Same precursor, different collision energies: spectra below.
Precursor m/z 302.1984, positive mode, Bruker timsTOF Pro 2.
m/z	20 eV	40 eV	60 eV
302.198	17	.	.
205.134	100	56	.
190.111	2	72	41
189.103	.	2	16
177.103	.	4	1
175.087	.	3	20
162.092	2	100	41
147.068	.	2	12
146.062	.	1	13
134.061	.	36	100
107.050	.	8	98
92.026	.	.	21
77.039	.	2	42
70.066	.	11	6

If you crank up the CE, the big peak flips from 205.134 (C12H17N2O+) to 134.061 (C8H8NO+).
Q: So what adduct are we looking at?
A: [M+H]+
Q: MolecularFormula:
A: C16H23N5O
Q: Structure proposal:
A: COc1cccc(N2CCN(Cc3nnc(C)n3C)CC2)c1
Q: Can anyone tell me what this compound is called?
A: 1-[(4,5-dimethyl-4H-1,2,4-triazol-3-yl)methyl]-4-(3-methoxyphenyl)piperazine
